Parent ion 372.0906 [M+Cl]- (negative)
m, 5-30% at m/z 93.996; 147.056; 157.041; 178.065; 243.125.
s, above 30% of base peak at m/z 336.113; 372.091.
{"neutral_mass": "337.1209", "formula": "C14H19N5O3S", "fragments": "336.113 C14H18N5O3S-, 243.125 C13H15N4O-, 178.065 C5H12N3O2S-, 157.041 C9H5N2O-, 93.996 CH4NO2S-", "smiles": "CNS(=O)(=O)N1CCN(C(=O)Cc2c[nH]c3ncccc23)CC1", "instrument": "Orbitrap ID-X, MSn scans merged into one pseudo-MS2", "collision_energy": "NCE 15/20/40/60 merged"}
